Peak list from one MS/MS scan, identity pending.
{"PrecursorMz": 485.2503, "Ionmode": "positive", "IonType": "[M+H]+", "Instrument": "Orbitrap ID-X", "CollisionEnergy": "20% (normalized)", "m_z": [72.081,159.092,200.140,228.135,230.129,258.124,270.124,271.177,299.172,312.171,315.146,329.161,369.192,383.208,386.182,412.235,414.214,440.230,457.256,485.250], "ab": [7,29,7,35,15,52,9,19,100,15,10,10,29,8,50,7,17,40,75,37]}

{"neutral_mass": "484.2434", "precursor_ion": "C24H33N6O5+", "fragments": "457.256 C23H33N6O4+, 159.092 C10H11N2+, 72.081 C4H10N+", "neutral_losses": "CO (carbon monoxide) to 457.256", "diagnostic_ions": "159.092 = tryptophan immonium; 72.081 = valine immonium", "formula": "C24H32N6O5", "rdbe": "12", "class": "Amino acids, peptides, and analogues", "groups": "lactam, benzene ring, indole", "smiles": "C1(=O)NCC(=O)NC(C)C(=O)NC(Cc2c[nH]c3ccccc23)C(=O)NC(C)C(=O)NC1C(C)C"}
